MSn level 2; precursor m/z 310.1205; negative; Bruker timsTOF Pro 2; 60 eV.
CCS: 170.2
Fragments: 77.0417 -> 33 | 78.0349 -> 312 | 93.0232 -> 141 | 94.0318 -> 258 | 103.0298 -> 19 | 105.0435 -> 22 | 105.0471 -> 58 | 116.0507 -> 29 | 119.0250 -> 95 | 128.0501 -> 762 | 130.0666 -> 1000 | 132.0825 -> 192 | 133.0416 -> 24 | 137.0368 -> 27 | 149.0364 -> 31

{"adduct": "[M-H]-", "neutral_mass": "311.1270", "candidate_formulas": "C17H17N3O3 (+2.5 ppm), C12H18ClN7O (+5.3 ppm), C10H14FN9O2 (+7.5 ppm), C10H22FN5OS2 (+9.0 ppm); 36 CHNOPSFCl formulas within 10 ppm", "formula": "C17H17N3O3", "fragments": "132.0825 C9H10N-; 130.0666 C9H8N-; 128.0501 C9H6N-; 119.0250 C6H3N2O-; 105.0471 C6H5N2-; 94.0318 C5H4NO-; 93.0232 C5H3NO-; 78.0349 C5H4N-", "smiles": "O=C(NCC(=O)N1CCCc2ccccc21)c1cccnc1O"}
